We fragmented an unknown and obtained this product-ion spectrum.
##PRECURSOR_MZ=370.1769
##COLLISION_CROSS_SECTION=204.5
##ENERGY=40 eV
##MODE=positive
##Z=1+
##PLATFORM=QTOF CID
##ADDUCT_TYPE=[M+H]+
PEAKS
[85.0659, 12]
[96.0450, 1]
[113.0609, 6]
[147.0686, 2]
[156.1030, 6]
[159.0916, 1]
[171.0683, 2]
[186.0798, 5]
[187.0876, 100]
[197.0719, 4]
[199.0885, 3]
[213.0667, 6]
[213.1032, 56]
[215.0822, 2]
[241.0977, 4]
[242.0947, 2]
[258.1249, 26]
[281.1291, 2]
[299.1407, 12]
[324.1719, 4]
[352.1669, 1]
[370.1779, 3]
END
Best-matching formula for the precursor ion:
C20H24N3O4+
Formula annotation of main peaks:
258.1249 C14H16N3O2+; 213.1032 C13H13N2O+; 213.0667 C12H9N2O2+; 187.0876 C11H11N2O+; 186.0798 C11H10N2O+; 156.1030 C8H14NO2+; 113.0609 C6H9O2+; 85.0659 C5H9O+
Seeing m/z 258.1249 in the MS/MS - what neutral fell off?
C6H8O2
Give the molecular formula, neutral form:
C20H23N3O4
Anyone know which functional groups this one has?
amide, benzene ring, pyridine
Compound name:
2-[(oxan-4-yl)formamido]-N-[4-(pyridin-4-yloxy)phenyl]propanamide
Candidate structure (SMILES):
C1COCCC1C(=O)NC(C)C(=O)Nc1ccc(Oc2ccncc2)cc1
